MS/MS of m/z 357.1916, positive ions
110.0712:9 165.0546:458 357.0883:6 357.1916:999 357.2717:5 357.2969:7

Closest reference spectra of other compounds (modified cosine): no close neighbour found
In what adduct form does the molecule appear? [M+H]+
What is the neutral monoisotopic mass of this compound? 356.1848
From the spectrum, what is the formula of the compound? C19H24N4O3
Product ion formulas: 165.0546 C9H9O3+
What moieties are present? amide; methoxy; benzene ring; piperidine; pyrimidine
Deduced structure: COc1ccc(C(=O)N2CCC(Nc3ccnc(C)n3)CC2)cc1OC
Instrument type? Orbitrap ID-X
CE: 20% (normalized)
